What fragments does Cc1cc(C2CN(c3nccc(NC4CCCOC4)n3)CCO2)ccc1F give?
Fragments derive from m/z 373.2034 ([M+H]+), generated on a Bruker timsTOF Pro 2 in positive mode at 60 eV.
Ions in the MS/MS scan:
abundant (>30%)	137.0829; 135.0669 [C6H7N4+]; 243.1053 [C13H12FN4+]; 219.1245 [C11H15N4O+]
less abundant (5-30%)	245.1202 [C13H14FN4+]; 327.1626 [C18H20FN4O+]; 94.0405 [C4H4N3+]; 161.0810 [C8H9N4+]; 95.0609; 149.0824 [C7H9N4+]; 123.0632; 228.0941 [C13H11FN3+]; 111.0673; 269.1201 [C15H14FN4+]; 160.0562 [C10H7FN+]; 146.0538 [C10H7F+]
